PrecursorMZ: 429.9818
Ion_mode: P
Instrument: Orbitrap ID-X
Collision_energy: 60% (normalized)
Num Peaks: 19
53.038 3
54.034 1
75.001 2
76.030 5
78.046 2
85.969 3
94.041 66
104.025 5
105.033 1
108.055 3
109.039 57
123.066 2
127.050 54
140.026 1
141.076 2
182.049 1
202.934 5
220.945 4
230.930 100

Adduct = [M+H]+
Formula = C13H12IN5O2S
Smiles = Ic1ccccc1C(=O)NC(=S)NNC(=O)c1cc(C)[nH]n1
Name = 2-iodo-N-({2-[(3-methyl-1H-pyrazol-5-yl)carbonyl]hydrazino}carbothioyl)benzamide
